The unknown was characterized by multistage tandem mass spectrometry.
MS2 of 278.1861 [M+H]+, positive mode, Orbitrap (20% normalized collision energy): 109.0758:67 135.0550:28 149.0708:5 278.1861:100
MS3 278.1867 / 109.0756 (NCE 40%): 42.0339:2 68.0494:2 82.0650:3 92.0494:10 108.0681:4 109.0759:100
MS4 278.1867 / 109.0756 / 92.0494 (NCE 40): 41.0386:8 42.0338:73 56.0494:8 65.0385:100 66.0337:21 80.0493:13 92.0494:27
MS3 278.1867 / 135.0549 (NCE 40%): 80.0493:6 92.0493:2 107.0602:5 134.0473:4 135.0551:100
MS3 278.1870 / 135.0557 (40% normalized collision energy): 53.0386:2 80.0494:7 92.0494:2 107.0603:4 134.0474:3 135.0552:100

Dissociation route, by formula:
C15H24N3O2+, minus C9H15NO2 gives C6H9N2+, minus H3N gives C6H6N+
C15H24N3O2+, minus C8H17NO gives C7H7N2O+
C15H24N3O2+, minus C8H17NO gives C7H7N2O+
Formula: C15H23N3O2
Smiles: Cc1cc(NC(=O)NC2CC(C)(C)OC2(C)C)ccn1
Name: 1-(2-methylpyridin-4-yl)-3-(2,2,5,5-tetramethyloxolan-3-yl)urea
